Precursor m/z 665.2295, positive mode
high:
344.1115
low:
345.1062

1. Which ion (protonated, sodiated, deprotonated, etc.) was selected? [2M+Na]+
2. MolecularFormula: C14H21F2NO3S
3. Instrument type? Bruker timsTOF Pro 2
4. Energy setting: 20 eV
5. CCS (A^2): 242.0
